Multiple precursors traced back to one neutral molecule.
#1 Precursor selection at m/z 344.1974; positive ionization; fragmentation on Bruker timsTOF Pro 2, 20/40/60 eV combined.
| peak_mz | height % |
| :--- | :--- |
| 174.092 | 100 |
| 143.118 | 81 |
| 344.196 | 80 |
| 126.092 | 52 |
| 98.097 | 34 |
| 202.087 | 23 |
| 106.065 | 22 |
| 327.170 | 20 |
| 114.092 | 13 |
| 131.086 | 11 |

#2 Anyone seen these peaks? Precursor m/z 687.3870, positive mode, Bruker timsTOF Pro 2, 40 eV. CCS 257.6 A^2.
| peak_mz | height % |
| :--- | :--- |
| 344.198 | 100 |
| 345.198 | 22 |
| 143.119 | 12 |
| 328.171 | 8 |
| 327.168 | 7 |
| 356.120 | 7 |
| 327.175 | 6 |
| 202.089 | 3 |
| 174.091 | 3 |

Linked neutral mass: 343.1901 from 344.1974 as [M+H]+; 343.1899 from 687.3870 as [2M+H]+
FORMULA	C19H25N3O3
FRAGMENTS	from the [2M+H]+ precursor, 344.198 C19H26N3O3+, 143.119 C7H15N2O+
SMILES	CC1CCC(C(N)=O)CN1C(=O)Cc1ccc(N2CCCC2=O)cc1
